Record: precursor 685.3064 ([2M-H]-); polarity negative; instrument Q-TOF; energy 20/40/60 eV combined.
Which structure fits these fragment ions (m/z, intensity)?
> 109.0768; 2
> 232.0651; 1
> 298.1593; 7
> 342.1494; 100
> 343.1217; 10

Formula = C15H25N3O4S
Smiles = n1(C(C)C)cc(S(=O)(=O)N2CCCCC2CCCC(=O)O)cn1
